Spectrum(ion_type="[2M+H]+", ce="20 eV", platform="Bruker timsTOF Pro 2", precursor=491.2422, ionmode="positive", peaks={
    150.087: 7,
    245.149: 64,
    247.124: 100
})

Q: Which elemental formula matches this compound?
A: C13H15N3O2
